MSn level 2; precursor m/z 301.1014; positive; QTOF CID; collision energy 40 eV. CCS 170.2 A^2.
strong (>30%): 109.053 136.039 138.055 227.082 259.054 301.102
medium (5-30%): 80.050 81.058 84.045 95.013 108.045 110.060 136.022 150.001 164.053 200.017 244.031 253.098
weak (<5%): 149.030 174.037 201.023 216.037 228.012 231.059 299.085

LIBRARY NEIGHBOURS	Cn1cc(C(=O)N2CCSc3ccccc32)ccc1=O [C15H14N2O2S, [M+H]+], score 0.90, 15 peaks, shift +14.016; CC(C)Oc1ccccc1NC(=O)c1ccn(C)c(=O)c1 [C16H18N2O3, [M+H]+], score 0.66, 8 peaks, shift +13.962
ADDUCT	[M+H]+
CANDIDATE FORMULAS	C13H14F6O (-2.5 ppm), C16H16N2O2S (+2.9 ppm), C14H18FO4P (+4.8 ppm), C8H21ClN6S2 (-5.5 ppm); 48 CHNOPSFCl formulas within 10 ppm
FORMULA	C16H16N2O2S
FRAGMENTS	259.054 C13H11N2O2S+; 227.082 C13H11N2O2+; 138.055 C7H8NO2+; 136.039 C7H6NO2+; 109.053 C6H7NO+
SMILES	CC1CN(C(=O)c2ccc(=O)n(C)c2)c2ccccc2S1
